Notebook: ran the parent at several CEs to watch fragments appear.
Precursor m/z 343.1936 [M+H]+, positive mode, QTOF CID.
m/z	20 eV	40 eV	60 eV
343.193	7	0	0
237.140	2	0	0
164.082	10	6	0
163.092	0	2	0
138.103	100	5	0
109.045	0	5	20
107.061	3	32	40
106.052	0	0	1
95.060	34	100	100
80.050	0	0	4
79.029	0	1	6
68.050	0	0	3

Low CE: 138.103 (C7H12N3+) most intense. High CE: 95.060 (C5H7N2+) most intense.
1. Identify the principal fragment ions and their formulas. 138.103 C7H12N3+; 109.045 C7H6F+; 107.061 C6H7N2+; 95.060 C5H7N2+
2. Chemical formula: C19H23FN4O
3. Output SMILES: CN(CCc1cnccn1)C(=O)NC1CCC(c2cccc(F)c2)C1
4. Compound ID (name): 3-[3-(3-fluorophenyl)cyclopentyl]-1-methyl-1-[2-(pyrazin-2-yl)ethyl]urea
